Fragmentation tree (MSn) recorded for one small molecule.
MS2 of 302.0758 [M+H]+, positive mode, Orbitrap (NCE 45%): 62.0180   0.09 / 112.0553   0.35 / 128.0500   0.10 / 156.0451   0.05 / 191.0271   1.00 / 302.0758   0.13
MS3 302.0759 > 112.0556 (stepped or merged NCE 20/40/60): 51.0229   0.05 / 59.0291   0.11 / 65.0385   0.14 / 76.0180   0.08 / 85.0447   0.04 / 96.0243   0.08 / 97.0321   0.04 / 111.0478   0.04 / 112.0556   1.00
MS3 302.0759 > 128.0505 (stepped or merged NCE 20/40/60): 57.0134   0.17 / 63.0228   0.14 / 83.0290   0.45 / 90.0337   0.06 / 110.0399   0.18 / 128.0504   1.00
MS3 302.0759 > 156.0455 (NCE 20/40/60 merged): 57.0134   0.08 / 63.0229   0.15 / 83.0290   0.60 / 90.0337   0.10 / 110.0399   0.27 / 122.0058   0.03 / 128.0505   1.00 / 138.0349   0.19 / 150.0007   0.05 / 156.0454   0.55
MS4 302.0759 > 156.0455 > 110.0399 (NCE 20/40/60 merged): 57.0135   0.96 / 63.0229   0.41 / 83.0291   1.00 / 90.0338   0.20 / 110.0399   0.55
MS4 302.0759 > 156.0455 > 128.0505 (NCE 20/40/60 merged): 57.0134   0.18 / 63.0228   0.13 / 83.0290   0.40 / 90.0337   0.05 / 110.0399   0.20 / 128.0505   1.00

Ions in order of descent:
C15H13FN3OS+ -(C9H6N2OS)-> C6H7FN+
Which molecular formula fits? C15H12FN3OS. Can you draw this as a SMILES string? Cc1nc2cc(NC(=O)c3ncc(F)cc3C)ccc2s1.
